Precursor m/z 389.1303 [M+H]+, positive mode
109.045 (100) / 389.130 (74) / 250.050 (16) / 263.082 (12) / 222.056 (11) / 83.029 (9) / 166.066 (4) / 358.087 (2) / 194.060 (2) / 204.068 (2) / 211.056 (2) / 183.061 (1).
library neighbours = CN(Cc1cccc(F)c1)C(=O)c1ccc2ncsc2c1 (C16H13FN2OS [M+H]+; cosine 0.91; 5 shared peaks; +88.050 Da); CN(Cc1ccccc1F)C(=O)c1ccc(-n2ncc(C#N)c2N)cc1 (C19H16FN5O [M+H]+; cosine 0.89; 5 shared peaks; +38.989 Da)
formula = C23H17FN2O3
smiles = CN(Cc1cccc(F)c1)C(=O)c1cccc(N2C(=O)c3ccccc3C2=O)c1
instrument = Bruker timsTOF Pro 2
collision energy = stepped 20/40/60 eV
ccs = 194.3
